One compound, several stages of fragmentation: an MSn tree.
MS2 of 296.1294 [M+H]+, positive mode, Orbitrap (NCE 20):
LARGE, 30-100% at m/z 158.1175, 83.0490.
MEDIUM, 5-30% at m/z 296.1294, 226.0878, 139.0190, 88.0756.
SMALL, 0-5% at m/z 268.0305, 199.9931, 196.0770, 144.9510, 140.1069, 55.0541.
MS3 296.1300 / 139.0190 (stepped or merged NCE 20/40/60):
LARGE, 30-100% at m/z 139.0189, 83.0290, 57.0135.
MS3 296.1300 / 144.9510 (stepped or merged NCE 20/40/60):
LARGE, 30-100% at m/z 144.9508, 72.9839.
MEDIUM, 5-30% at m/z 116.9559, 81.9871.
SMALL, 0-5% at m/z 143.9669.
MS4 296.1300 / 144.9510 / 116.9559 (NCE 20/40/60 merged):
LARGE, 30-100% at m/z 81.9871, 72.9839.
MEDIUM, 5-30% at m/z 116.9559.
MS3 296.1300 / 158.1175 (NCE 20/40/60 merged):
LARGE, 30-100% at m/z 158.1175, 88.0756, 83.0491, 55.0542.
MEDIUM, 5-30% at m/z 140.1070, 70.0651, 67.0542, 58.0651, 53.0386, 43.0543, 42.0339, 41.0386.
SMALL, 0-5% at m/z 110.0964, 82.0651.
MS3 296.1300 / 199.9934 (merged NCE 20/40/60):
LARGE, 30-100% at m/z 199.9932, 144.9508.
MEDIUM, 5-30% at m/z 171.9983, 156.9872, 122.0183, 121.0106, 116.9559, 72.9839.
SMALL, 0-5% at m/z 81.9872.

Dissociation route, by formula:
C15H19FNO4+, minus C8H15NO2 gives C7H4FO2+
C15H19FNO4+, minus C7H3FO2 gives C8H16NO2+
1. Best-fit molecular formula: C15H18FNO4
2. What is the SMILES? c1cc(O)c(C(=O)N2CC(C)OC3(CCOC3)C2)c(F)c1
